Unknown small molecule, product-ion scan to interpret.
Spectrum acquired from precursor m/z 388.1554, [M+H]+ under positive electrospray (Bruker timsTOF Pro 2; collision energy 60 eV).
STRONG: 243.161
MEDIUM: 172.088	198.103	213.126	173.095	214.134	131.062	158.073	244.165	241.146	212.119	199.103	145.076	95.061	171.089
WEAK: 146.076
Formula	C17H21N7O2S
Groups	sulfonamide; pyridine; pyrazole
Smiles	Cn1nncc1S(=O)(=O)N1Cc2cnn(-c3ccncc3)c2CC(C)(C)C1
